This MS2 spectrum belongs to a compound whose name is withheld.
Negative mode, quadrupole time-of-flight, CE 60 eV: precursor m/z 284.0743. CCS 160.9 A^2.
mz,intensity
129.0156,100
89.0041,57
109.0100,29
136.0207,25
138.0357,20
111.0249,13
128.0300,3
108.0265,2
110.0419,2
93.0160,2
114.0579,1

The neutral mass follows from [M-H]- as 284.0743 + 1.0073 = 285.0816 Da.
32 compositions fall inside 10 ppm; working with C13H13F2NO4 (+1.1 ppm; RDBE 7).
Peak-by-peak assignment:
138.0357 C7H5FNO-, loss of C6H7FO3
136.0207 C7H3FNO-, loss of C6H9FO3
129.0156 C6H3F2O-, loss of C7H9NO3
111.0249 C6H4FO-, loss of C7H8FNO3
109.0100 C6H2FO-, loss of C7H10FNO3
Assigned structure O=C(COc1ccc(F)cc1F)NC1CC(C(=O)O)C1; molecular formula C13H13F2NO4.
